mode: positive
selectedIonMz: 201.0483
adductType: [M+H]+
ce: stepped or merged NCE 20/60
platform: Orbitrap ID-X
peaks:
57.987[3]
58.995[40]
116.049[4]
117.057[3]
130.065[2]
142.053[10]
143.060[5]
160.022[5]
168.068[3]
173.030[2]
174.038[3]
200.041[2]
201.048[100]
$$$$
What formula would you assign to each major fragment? 116.049 C8H6N+
Note: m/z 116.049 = C8H6N+
Precursor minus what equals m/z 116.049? C3H3NS
Neutral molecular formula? C11H8N2S
Is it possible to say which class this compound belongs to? Indoles and derivatives / Indoles
Groups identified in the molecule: benzene ring, indole, thiazole
Top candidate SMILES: c1ccc2c(-c3nccs3)c[nH]c2c1
Library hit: Camalexin
Which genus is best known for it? Arabidopsis
